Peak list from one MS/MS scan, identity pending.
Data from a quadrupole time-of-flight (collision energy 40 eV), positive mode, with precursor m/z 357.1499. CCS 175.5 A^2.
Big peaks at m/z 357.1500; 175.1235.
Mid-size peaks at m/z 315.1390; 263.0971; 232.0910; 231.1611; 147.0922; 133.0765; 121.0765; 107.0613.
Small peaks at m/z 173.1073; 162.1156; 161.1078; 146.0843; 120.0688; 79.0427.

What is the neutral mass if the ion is [M+H]+? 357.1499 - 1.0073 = 356.1426 Da.
Mass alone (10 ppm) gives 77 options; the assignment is C17H20N6OS, error +1.9 ppm, RDBE 11.
The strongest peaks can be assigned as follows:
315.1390 C15H19N6S+, loss of C2H2O
263.0971 C12H15N4OS+, loss of C5H6N2
175.1235 C11H15N2+, loss of C6H6N4OS
162.1156 C10H14N2+, loss of C7H7N4OS
147.0922 C9H11N2+, loss of C8H10N4OS
133.0765 C8H9N2+, loss of C9H12N4OS
121.0765 C7H9N2+, loss of C10H12N4OS
120.0688 C7H8N2+, loss of C10H13N4OS
107.0613 C6H7N2+, loss of C11H14N4OS
Bond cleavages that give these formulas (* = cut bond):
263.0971 *CCC(CC*)CN(C)c1nnc(-c2ccon2)s1
175.1235 *CC1CCN(c2ccncc2)CC1
162.1156 *C1CCN(c2ccncc2)CC1
147.0922 *CCN(CC*)c1ccncc1
Our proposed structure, CN(CC1CCN(c2ccncc2)CC1)c1nnc(-c2ccon2)s1, matches the formula C17H20N6OS.
